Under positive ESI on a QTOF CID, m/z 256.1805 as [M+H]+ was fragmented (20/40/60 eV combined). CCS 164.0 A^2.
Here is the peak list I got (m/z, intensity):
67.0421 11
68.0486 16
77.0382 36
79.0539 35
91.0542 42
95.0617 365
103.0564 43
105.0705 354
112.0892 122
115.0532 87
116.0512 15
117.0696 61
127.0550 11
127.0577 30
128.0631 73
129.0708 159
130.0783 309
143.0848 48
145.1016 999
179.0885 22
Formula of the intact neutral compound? C16H21N3. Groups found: secondary amine; benzene ring; pyrazole. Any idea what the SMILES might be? Cc1ccc2c(c1)C(NCc1n[nH]cc1C)CCC2.
